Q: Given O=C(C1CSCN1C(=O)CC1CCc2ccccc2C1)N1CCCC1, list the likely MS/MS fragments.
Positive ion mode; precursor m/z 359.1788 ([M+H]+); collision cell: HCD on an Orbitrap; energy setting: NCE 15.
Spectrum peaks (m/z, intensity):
72.081,5 = C4H10N+|88.021,5 = C3H6NS+|129.070,29 = C10H9+|166.069,5 = C9H12NS+|173.096,27 = C12H13O+|187.090,35 = C8H15N2OS+|260.110,17 = C15H18NOS+|288.105,100 = C16H18NO2S+|359.178,6 = C20H27N2O2S+.
